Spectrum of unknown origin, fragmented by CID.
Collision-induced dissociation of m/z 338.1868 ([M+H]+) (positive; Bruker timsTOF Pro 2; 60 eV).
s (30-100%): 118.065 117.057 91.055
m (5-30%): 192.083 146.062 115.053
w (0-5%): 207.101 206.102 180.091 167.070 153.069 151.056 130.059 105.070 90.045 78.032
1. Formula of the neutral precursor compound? C20H23N3O2
2. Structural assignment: CNC(=O)CNC(=O)c1cccc(NC2CC(c3ccccc3)C2)c1
